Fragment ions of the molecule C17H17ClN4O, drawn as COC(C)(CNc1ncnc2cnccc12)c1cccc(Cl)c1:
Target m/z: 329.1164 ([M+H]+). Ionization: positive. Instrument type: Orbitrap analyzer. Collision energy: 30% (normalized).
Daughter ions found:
质荷比, 相对强度 (%)
146.071, 5
256.063, 20
280.064, 2
297.090, 100
